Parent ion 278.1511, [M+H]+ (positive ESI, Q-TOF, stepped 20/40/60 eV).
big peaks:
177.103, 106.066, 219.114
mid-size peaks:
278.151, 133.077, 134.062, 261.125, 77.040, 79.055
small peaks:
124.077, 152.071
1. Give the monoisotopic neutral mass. 277.1426
2. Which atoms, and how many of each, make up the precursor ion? C14H20N3O3+
3. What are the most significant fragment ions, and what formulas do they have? 261.125 C14H17N2O3+, 219.114 C12H15N2O2+, 177.103 C10H13N2O+, 134.062 C8H8NO+, 133.077 C8H9N2+, 106.066 C7H8N+, 77.040 C6H5+
4. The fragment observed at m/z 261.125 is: C14H17N2O3+
5. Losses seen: H3N (ammonia) to 261.125
6. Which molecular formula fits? C14H19N3O3
7. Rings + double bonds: 7
8. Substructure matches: amide; pyridine; morpholine
9. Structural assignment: Cc1cnc(C(=O)N2CCOCC2CC(N)=O)c(C)c1
